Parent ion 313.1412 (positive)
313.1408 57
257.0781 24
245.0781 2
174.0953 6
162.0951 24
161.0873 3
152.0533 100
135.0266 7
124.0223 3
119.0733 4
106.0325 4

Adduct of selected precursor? [M+H]+. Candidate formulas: C9H22Cl2N8 (-1.7 ppm), C15H24N2OS2 (+2.9 ppm), C10H17ClN10 (+4.2 ppm), C9H21ClN6O4 (+8.5 ppm); 40 CHNOPSFCl formulas within 10 ppm. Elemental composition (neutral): C15H24N2OS2. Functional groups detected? tertiary amine; thiazole. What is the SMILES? CC1(C)CCN(Cc2cnc(C3CCC3)s2)CCS1=O. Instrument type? Bruker timsTOF Pro 2. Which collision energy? 20 eV. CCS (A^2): 176.6.
